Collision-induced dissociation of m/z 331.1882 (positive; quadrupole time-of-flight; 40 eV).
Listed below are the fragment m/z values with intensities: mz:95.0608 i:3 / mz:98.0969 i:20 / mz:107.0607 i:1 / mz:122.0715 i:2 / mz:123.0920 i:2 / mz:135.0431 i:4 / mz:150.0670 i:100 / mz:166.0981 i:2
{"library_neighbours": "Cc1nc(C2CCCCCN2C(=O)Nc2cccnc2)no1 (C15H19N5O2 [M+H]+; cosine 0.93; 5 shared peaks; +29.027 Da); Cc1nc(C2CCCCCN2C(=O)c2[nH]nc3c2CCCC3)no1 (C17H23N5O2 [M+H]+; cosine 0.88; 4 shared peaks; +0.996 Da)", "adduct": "[M+H]+", "formula": "C16H22N6O2", "smiles": "c1(CC)ncc(NC(=O)N2CCCCCC2c2noc(C)n2)cn1"}
